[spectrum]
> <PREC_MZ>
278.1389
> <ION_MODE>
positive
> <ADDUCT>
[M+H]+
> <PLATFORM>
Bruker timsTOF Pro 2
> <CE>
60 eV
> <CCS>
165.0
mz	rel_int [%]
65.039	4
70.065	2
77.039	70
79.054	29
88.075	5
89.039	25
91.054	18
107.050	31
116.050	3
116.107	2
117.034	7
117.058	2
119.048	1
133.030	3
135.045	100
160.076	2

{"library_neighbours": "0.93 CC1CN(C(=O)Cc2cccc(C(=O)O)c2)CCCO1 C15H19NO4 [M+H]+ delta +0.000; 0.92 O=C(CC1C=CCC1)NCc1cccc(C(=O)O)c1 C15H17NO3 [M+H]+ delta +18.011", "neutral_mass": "277.1314", "candidate_formulas": "C15H19NO4 (+0.8 ppm), C8H16F5N5 (-3.5 ppm), C8H16FN7O3 (+6.3 ppm), C13H24FNS2 (-6.5 ppm), C6H18F3N7S (+7.1 ppm); 15 CHNOPSFCl formulas within 10 ppm", "formula": "C15H19NO4", "groups": "carboxylic acid, amide, benzene ring", "smiles": "CC1CCOCCN1C(=O)Cc1cccc(C(=O)O)c1", "name": "3-[2-(5-methyl-1,4-oxazepan-4-yl)-2-oxoethyl]benzoic acid"}
